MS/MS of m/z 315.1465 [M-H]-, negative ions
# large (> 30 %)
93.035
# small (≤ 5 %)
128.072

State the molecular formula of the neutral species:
C16H20N4O3
Major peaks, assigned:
93.035 C6H5O-
Structure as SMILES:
COC1(C(=O)NCc2nc(COc3ccccc3)n[nH]2)CCC1
Which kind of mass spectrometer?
Bruker timsTOF Pro 2
CE:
60 eV
CCS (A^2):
182.7
